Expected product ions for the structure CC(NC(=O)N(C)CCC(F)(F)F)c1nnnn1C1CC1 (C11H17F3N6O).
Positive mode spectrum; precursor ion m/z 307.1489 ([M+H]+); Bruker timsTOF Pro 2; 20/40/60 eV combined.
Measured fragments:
+ <5%	307.149 [C11H18F3N6O+]; 85.040 [C3H5N2O+]
++ 5-30%	197.090 [C7H12F3N2O+]; 137.072; 113.046; 77.020 [C3H3F2+]; 70.029 [C3H4NO+]
+++ >30%	180.089 [C7H10N5O+]; 154.048 [C5H7F3NO+]; 128.069 [C4H9F3N+]; 90.035
